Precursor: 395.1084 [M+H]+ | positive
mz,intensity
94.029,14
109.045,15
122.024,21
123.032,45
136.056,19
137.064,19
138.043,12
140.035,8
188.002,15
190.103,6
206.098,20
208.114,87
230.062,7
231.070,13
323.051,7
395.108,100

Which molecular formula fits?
C18H19FN2O5S
In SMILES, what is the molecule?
CC1(C)COC(c2cccc(F)c2)CN1S(=O)(=O)c1cncc(C(=O)O)c1
Instrument:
Bruker timsTOF Pro 2
Collision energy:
20/40/60 eV combined
CCS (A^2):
181.3
